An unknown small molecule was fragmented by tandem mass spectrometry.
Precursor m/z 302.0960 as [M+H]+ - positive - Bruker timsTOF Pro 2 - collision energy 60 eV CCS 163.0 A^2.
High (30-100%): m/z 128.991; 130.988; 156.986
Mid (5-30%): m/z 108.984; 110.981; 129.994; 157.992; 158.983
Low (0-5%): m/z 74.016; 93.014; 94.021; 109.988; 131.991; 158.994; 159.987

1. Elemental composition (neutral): C14H17ClFNO3
2. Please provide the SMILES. COC(=O)C(CC(C)C)NC(=O)c1ccc(F)cc1Cl
